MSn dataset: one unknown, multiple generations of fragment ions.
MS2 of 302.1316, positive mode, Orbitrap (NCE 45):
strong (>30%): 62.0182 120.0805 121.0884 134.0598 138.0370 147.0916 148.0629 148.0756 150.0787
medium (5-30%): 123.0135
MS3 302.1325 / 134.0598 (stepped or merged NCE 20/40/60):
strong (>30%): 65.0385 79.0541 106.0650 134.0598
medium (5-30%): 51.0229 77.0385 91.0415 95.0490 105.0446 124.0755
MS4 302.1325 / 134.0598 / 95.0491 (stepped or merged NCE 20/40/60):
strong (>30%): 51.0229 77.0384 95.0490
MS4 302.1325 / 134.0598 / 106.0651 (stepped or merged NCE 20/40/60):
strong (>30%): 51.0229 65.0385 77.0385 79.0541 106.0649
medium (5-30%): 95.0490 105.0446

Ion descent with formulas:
C16H20N3OS+, minus C8H12N2S gives C8H8NO+, minus C2HN gives C6H7O+
C16H20N3OS+, minus C8H12N2S gives C8H8NO+, minus CO gives C7H8N+
Question: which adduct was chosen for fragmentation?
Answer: [M+H]+
Question: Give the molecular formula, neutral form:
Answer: C16H19N3OS
Question: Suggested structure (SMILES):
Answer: C(C)c1ccc(C=NNC(=O)c2cccc(N(C)C)c2)s1
Question: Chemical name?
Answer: 3-(dimethylamino)-N'-[(5-ethyl-2-thienyl)methylene]benzohydrazide
